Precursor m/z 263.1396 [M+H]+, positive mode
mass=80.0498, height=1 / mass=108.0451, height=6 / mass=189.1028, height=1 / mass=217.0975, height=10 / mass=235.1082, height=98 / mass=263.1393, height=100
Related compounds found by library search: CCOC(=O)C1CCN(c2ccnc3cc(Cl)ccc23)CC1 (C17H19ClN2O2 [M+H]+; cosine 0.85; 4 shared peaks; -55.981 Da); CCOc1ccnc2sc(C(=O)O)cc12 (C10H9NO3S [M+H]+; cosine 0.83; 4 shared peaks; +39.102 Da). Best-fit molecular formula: C14H18N2O3. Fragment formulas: 235.1082 C12H15N2O3+, 217.0975 C12H13N2O2+, 108.0451 C6H6NO+. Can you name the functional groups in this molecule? imide; pyridine. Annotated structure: CCOc1cccc(CN2C(=O)C(C)C(C)C2=O)n1. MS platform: Bruker timsTOF Pro 2. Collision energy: 20 eV. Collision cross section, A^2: 157.9.
